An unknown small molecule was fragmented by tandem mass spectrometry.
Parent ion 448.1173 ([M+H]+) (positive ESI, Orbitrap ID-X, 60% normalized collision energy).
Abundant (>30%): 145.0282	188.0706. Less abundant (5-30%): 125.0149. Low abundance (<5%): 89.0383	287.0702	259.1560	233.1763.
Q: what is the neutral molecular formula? C23H18ClN5O3
Groups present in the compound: amide; benzene ring; furan; pyrazole; pyrimidine; aryl chloride
Putative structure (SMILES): O=C(NCCn1ncc2c(=O)n(Cc3cccc(Cl)c3)cnc21)c1cc2ccccc2o1
